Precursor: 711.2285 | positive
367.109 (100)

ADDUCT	[2M+Na]+
FORMULA	C18H20N2O3S
INSTRUMENT	Bruker timsTOF Pro 2
COLLISION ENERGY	40 eV
CCS	259.3
